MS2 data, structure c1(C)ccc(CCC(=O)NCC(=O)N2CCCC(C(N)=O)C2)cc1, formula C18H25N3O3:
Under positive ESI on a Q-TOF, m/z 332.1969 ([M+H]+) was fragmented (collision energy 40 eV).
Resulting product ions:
(84.0808,48) (100.0763,17) (105.0704,43) (112.0760,95) (119.0858,35) (129.1027,100) (141.1014,2) (147.0813,31) (152.0712,12) (169.0978,7) (186.1240,7)
Ion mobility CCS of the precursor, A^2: 175.1
